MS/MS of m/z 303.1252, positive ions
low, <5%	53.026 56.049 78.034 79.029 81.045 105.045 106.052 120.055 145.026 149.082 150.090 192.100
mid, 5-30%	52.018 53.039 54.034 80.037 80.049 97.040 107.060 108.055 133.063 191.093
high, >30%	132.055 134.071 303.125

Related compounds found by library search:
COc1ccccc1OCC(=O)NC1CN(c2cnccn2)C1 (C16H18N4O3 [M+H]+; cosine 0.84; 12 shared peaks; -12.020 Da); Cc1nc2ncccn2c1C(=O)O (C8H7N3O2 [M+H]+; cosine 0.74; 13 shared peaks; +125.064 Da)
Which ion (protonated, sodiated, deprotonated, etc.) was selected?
[M+H]+
So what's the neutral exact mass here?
302.1179
Formula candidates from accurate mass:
C15H15FN4O2 (+0.1 ppm), C7H17ClF2N8O (-0.9 ppm), C8H15FN10S (-2.2 ppm); 19 CHNOPSFCl formulas within 5 ppm
Which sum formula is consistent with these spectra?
C15H15FN4O2
Exercise: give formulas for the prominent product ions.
134.071 C7H8N3+, 133.063 C7H7N3+, 132.055 C7H6N3+, 107.060 C6H7N2+, 52.018 C3H2N+
Total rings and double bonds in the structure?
10
Q: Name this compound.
2-(4-fluorophenoxy)-N-[1-(pyrazin-2-yl)azetidin-3-yl]acetamide
Give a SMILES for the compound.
O=C(COc1ccc(F)cc1)NC1CN(c2cnccn2)C1
Instrument:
Orbitrap ID-X, MSn scans merged into one pseudo-MS2
Collision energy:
NCE 20/30/40/60 merged
